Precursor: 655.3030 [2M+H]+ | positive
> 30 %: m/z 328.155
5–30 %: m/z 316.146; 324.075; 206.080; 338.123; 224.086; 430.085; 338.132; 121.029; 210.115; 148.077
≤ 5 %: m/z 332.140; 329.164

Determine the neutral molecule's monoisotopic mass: 327.1471. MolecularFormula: C19H21NO4. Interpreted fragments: 328.155 C19H22NO4+; 206.080 C11H12NO3+; 148.077 C9H10NO+; 121.029 C7H5O2+. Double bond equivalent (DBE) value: 10. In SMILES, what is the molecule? CCN(C(=O)c1ccc(OCC(=O)O)cc1)c1cc(C)cc(C)c1. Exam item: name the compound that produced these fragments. 2-{4-[(3,5-dimethylphenyl)(ethyl)carbamoyl]phenoxy}acetic acid. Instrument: Bruker timsTOF Pro 2. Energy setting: 20/40/60 eV combined. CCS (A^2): 245.1.
